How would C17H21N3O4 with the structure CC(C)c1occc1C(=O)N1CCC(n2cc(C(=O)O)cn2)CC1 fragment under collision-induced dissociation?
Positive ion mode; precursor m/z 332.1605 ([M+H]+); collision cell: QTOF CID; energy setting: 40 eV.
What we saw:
> 30 % | 137.0605 [C8H9O2+]
5–30 % | 79.0551 [C6H7+]	81.0709 [C6H9+]	109.0654 [C7H9O+]
≤ 5 % | 91.0549 [C7H7+]	109.0294	119.0498 [C8H7O+]	122.0368
